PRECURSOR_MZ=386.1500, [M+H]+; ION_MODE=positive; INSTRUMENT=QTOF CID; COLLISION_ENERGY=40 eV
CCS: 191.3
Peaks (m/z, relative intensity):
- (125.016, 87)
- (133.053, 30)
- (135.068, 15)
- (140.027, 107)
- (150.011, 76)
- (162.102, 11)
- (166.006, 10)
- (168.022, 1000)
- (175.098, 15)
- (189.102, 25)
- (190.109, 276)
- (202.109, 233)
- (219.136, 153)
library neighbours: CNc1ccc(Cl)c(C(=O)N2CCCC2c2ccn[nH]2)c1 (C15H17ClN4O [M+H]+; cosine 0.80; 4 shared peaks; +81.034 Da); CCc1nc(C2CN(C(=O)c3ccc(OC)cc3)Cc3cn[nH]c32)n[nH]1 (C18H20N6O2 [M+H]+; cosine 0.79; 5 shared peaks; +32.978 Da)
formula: C18H20ClN7O
fragments: 202.109 C10H12N5+, 190.109 C9H12N5+, 168.022 C8H7ClNO+, 140.027 C7H7ClN+, 125.016 C7H6Cl+
smiles: CCc1nnc(C2CN(C(=O)c3ccc(Cl)cc3NC)Cc3c[nH]nc32)[nH]1
